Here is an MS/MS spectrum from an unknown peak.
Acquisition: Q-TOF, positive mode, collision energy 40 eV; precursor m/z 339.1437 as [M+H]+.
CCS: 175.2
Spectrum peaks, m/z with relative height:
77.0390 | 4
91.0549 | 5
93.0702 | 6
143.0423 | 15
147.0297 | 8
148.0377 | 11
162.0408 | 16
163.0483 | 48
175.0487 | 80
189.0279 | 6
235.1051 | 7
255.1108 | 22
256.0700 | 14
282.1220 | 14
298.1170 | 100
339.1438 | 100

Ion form [M+H]+; neutral M computed as 339.1437 - 1.0073 = 338.1364.
Elemental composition C16H17F3N4O (+2.9 ppm, RDBE 9), picked from 56 formulas within 10 ppm.
Fragment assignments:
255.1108 C13H14F3N2+, loss of C3H4N2O
175.0487 C7H6F3N2+, loss of C9H12N2O
163.0483 C6H6F3N2+, loss of C10H12N2O
162.0408 C6H5F3N2+, loss of C10H13N2O
148.0377 C6H5F3N+, loss of C10H13N3O
93.0702 C7H9+, loss of C9H9F3N4O
Compound: Cc1nnc(C23CCCC2CN(c2ccncc2C(F)(F)F)C3)o1; Formula: C16H17F3N4O
